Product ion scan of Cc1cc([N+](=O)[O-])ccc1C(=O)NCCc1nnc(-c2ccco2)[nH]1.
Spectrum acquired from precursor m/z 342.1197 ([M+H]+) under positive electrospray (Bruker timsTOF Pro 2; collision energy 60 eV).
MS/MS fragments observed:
strong (>30%): 89.038 90.046 105.034 106.041 118.042
medium (5-30%): 77.039 78.047 81.045 134.037 134.072 162.067 164.035
weak (<5%): 94.029 133.063
CCS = 183.4
